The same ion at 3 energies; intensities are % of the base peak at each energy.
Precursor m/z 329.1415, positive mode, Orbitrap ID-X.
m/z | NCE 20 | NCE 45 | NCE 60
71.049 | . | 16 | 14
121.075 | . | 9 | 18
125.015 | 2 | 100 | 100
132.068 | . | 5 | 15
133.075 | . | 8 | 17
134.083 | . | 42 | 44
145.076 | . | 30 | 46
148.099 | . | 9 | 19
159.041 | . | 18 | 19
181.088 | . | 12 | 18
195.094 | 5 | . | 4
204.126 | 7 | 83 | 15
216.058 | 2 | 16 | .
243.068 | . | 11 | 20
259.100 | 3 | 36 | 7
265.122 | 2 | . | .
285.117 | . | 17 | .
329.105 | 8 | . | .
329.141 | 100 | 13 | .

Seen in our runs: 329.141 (C19H22ClN2O+) tops the low-energy scan, 125.015 (C7H6Cl+) tops the high-energy scan.
Adduct: [M+H]+
Fragments: 259.100 C15H16ClN2+, 243.068 C14H12ClN2+, 216.058 C13H11ClN+, 204.126 C12H16N2O+, 181.088 C13H11N+, 148.099 C9H12N2+, 145.076 C9H9N2+, 134.083 C8H10N2+
Formula: C19H21ClN2O
Smiles: CC1CCN(c2cc(N)cc(C(=O)c3ccc(Cl)cc3)c2)CC1
